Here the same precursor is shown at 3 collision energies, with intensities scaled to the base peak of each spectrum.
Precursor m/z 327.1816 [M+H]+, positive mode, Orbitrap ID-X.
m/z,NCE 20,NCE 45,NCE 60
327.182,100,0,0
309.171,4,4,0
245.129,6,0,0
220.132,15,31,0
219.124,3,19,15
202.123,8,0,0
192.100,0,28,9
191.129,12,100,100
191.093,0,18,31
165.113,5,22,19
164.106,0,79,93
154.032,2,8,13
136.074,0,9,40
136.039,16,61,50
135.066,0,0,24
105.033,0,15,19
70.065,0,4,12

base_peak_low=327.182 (C18H23N4O2+); base_peak_high=191.129 (C10H15N4+)
What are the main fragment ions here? 219.124 C11H15N4O+; 192.100 C9H12N4O+; 191.129 C10H15N4+; 191.093 C9H11N4O+; 165.113 C8H13N4+; 164.106 C8H12N4+; 136.074 C6H8N4+; 135.066 C6H7N4+. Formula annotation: C18H22N4O2. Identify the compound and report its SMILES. c1(N2CCCC2)cc(NC(=O)C(C)Oc2cccc(C)c2)ncn1.
